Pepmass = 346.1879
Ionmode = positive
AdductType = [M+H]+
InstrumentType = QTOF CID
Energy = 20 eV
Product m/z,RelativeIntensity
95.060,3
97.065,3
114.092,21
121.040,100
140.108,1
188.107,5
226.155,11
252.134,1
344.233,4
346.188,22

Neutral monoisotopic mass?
345.1801
State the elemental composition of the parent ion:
C17H24N5O3+
Interpreted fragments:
226.155 C11H20N3O2+; 121.040 C6H5N2O+; 114.092 C6H12NO+
Which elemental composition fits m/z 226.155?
C11H20N3O2+
What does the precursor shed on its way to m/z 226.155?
C6H4N2O
Top-ranked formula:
C17H23N5O3
Q: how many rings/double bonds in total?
9
Which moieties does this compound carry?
urea, pyridine
Report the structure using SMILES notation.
O1CCC(C(NC(=O)Nc2cccnc2)c2nc(C(C)C)no2)CC1
